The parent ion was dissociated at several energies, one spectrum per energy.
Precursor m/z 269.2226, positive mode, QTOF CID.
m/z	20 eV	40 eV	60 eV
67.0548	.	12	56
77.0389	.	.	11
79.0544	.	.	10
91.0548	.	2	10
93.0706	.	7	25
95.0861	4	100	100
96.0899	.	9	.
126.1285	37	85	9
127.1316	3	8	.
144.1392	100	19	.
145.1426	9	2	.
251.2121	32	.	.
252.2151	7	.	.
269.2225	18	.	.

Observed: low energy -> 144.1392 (C8H18NO+) base peak; high energy -> 95.0861 (C7H11+) base peak.
Question: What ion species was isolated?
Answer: [M+H]+
Question: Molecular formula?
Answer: C15H28N2O2
Question: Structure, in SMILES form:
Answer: CC(NC(=O)N(C)CC1CCCCC1O)C1CCC1
